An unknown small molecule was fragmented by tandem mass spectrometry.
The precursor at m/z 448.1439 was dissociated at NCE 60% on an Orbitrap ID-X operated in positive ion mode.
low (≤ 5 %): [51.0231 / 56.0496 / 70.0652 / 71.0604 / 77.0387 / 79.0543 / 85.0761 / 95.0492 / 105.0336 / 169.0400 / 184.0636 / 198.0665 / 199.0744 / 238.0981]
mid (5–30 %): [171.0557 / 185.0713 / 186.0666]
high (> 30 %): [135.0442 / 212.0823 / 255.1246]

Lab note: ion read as [M+H]+, so M = 448.1439 - 1.0073 = 447.1366 Da.
Mass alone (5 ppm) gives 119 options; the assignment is C23H21N5O3S, error +0.3 ppm, RDBE 16.
Fragment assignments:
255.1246 C14H15N4O+, loss of C9H7NO2S
212.0823 C12H10N3O+, loss of C11H12N2O2S
186.0666 C10H8N3O+, loss of C13H14N2O2S
171.0557 C10H7N2O+, loss of C13H15N3O2S
135.0442 C8H7O2+, loss of C15H15N5OS; methylenedioxybenzyl or methoxybenzoyl
Spectrum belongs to Amuvatinib (C23H21N5O3S); structure given as S=C(NCc1ccc2c(c1)OCO2)N1CCN(c2ncnc3c2oc2ccccc23)CC1.
State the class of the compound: Diazinanes / Piperazines
